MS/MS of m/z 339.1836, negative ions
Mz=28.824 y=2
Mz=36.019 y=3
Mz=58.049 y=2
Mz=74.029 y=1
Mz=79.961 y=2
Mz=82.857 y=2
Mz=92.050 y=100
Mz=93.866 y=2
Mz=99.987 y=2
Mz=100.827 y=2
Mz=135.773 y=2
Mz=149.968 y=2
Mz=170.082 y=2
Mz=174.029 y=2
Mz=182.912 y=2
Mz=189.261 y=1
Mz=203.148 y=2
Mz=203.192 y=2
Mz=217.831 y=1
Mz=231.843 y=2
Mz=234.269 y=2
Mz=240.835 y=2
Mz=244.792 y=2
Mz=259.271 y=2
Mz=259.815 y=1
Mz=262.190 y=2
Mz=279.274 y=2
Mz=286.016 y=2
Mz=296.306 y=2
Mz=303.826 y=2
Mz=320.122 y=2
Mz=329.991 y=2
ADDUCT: [M-H]-
NEUTRAL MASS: 340.1899
FORMULA: C19H24N4O2
FRAGMENTS: 92.050 C6H6N-
GROUPS: amide, benzene ring, piperidine, pyrazole
SMILES: CCCc1[nH]ncc1C(=O)N1CCCC(C(=O)Nc2ccccc2)C1
INSTRUMENT: Bruker timsTOF Pro 2
COLLISION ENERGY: 60 eV
CCS: 196.1
